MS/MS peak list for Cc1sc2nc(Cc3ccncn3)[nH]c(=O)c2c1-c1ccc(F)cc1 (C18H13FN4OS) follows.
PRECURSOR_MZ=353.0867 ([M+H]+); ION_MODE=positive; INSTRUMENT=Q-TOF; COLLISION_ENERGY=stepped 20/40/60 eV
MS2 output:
# S (over 30%)
353.087
# M (5 to 30%)
93.045; 120.056; 121.040; 189.017; 201.059; 217.016; 234.039; 336.060
# W (up to 5%)
146.053; 172.057; 173.063; 191.018; 216.028; 219.015; 309.050
CCS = 179.6
